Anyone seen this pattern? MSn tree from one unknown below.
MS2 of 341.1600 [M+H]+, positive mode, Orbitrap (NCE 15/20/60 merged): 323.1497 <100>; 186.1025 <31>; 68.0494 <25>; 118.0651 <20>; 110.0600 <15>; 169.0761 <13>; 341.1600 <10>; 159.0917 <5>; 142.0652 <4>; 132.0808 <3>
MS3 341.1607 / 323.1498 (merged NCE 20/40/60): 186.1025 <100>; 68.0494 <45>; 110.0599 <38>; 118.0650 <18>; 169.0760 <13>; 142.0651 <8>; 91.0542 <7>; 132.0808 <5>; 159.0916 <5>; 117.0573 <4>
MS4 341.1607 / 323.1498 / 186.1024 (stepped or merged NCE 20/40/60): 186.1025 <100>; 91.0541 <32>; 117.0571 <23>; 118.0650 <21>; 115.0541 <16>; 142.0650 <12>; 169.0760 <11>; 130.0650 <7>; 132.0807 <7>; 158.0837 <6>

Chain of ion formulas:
C18H21N4O3+, minus H2O gives C18H19N4O2+, minus C7H7NO2 gives C11H12N3+
MolecularFormula: C18H20N4O3. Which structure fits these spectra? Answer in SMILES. C(NC(=O)Cc1c(C)noc1C)C(O)c1ccc(-n2cccn2)cc1. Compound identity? 2-(3,5-dimethyl-1,2-oxazol-4-yl)-N-{2-hydroxy-2-[4-(1H-pyrazol-1-yl)phenyl]ethyl}acetamide.
